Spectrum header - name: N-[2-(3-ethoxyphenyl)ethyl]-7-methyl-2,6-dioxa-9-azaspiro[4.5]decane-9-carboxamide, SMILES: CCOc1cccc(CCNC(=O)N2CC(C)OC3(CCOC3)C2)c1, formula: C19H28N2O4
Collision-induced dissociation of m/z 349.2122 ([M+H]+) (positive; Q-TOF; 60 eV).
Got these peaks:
intense (over 30%) | 70.066; 71.050; 77.039; 83.050; 88.076; 91.055; 93.070; 103.055; 121.065
moderate (5 to 30%) | 80.050; 82.066; 84.044; 94.065; 95.073; 98.061; 101.060; 107.072; 110.098; 112.112; 146.060
Ion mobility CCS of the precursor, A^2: 181.3
